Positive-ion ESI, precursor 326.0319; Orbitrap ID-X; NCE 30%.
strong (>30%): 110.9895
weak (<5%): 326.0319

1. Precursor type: [M+H]+
2. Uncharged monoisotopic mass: 325.0243
3. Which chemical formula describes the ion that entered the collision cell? C14H13FNO3S2+
4. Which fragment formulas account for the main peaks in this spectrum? 110.9895 C5H3OS+
5. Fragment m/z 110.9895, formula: C5H3OS+
6. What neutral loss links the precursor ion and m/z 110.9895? C9H10FNO2S
7. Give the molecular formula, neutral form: C14H12FNO3S2
8. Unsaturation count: 9
9. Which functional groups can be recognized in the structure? amide, sulfone, benzene ring, thiophene, aryl fluoride
10. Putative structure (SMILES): O=C(c1ccsc1)N1CC(S(=O)(=O)c2ccc(F)cc2)C1
